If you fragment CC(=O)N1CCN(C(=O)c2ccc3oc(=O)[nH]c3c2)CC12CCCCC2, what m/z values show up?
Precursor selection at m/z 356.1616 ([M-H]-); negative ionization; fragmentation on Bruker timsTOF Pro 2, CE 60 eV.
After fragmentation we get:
strong (>30%): 189.0304 [C9H5N2O3-] 133.0166 [C7H3NO2-]
medium (5-30%): 203.0464 [C10H7N2O3-] 159.0197 [C8H3N2O2-]
weak (<5%): 314.1502 [C17H20N3O3-] 147.0322 [C8H5NO2-] 201.0306 [C10H5N2O3-] 283.1086 [C16H15N2O3-] 161.0357 [C8H5N2O2-] 228.1029 162.0194 [C8H4NO3-]
Collision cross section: 190.8
